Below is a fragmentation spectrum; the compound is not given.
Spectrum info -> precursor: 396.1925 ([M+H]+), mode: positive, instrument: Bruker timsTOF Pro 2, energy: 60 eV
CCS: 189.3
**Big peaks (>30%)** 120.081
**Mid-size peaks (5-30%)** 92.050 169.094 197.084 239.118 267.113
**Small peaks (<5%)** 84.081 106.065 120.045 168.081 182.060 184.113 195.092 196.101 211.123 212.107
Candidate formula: C22H25N3O4
Groups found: carboxylic acid; amide; benzene ring; pyridine; piperidine
Structure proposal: CC(C)(C(=O)Nc1cccc(C(=O)N2CCCCC2C(=O)O)c1)c1cccnc1
